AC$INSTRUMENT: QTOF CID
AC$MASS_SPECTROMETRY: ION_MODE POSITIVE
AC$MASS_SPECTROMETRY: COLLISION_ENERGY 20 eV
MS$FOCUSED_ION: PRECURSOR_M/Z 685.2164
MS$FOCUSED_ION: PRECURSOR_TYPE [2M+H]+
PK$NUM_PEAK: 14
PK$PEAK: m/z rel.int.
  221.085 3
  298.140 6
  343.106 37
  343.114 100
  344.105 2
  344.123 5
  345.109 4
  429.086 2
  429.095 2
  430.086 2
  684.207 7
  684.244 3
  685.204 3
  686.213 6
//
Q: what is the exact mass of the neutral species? 342.1050. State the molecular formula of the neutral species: C15H19FN2O4S. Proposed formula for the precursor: C30H39F2N4O8S2+.
